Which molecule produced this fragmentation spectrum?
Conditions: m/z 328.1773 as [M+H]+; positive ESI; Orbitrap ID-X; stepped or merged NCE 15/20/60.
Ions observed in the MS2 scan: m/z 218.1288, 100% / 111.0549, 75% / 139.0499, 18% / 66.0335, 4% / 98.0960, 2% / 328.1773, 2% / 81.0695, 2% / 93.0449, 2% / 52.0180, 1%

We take [M+H]+, so the intact neutral weighs 328.1773 - 1.0073 = 327.1700 Da.
Tolerance 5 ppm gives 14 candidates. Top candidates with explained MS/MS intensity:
C17H21N5O2 +1.5 ppm, 100%
C14H22FN5O3 -2.0 ppm, 100%
C15H26N3O3P -3.5 ppm, 100%
Candidate C17H21N5O2 preferred (+1.5 ppm, RDBE 10); candidates such as C14H22FN5O3 achieve the same coverage only with more heteroatom kinds.
Assign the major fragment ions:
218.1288 C12H16N3O+, loss of C5H6N2O
111.0549 C5H7N2O+, loss of C12H15N3O
66.0335 C4H4N+, loss of C13H18N4O2
Each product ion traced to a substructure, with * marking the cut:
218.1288 *CC1CCN(C(=O)c2cnc(C)cn2)CC1
111.0549 *Oc1ccc(C)nn1
Structure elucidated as O=C(c1cnc(C)cn1)N1CCC(COc2ccc(C)nn2)CC1; its formula is C17H21N5O2.
